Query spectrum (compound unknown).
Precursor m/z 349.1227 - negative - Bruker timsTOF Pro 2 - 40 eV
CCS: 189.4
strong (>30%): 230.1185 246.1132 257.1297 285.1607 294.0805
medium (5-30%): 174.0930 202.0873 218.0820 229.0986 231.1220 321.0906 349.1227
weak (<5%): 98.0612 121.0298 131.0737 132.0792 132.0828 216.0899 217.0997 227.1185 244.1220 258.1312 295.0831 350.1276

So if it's [M-H]-, the molecule itself is 349.1227 + 1.0073 = 350.1300 Da.
Taking C17H22N2O4S from the 80 candidates at 10 ppm (-0.1 ppm error, RDBE 8).
Which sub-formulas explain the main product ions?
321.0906 C15H17N2O4S-, loss of ethylene (C2H4)
294.0805 C14H16NO4S-, loss of C3H5N
230.1185 C14H16NO2-, loss of C3H5NO2S
202.0873 C12H12NO2-, loss of C5H9NO2S
174.0930 C11H12NO-, loss of C6H9NO3S
121.0298 C7H5O2-, loss of C10H16N2O2S
98.0612 C5H8NO-, loss of C12H13NO3S
Fragmentation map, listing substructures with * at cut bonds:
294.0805 *S(=O)(=O)c1ccc(C(=O)N2CCOCC23CCC3)cc1
230.1185 *c1ccc(C(=O)N2CCOCC23CCC3)cc1
Identified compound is N-cyclopropyl-4-{8-oxa-5-azaspiro[3.5]nonane-5-carbonyl}benzene-1-sulfonamide; C17H22N2O4S; O=C(c1ccc(S(=O)(=O)NC2CC2)cc1)N1CCOCC12CCC2
